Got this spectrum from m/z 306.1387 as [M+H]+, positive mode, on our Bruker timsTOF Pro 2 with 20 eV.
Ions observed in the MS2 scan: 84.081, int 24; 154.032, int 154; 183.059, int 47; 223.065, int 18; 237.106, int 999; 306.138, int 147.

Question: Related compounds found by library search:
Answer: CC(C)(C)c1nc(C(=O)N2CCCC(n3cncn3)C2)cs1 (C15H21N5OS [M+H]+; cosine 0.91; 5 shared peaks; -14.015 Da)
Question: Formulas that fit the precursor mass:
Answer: C8H18F3N5O4 (+1.1 ppm), C14H19N5OS (+1.3 ppm), C8H22Cl2FN7 (+5.4 ppm); 27 CHNOPSFCl formulas within 10 ppm
Question: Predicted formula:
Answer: C14H19N5OS
Question: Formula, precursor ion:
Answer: C14H20N5OS+
Question: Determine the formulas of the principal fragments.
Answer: 237.106 C12H17N2OS+; 183.059 C8H11N2OS+; 154.032 C7H8NOS+
Question: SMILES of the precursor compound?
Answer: CC(C)c1nc(C(=O)N2CCCC(n3cncn3)C2)cs1
